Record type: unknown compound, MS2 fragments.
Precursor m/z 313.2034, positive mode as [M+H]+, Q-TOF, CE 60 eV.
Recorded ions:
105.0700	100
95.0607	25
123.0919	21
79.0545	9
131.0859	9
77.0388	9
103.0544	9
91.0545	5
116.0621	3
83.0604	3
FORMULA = C18H24N4O
SMILES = Cc1cc(CC(C)NC(=O)N2CCCc3ccccc3C2)n[nH]1
